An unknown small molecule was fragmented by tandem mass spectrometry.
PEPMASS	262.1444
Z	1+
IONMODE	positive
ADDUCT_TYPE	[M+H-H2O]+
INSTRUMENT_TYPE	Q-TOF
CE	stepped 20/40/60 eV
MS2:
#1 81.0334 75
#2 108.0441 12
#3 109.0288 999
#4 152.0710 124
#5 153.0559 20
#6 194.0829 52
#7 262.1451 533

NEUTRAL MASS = 279.1471
FORMULA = C15H21NO4
GROUPS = amide, alcohol, morpholine, furan
SMILES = c1c(C(=O)N2CCOCC2C2CCCC2O)coc1C
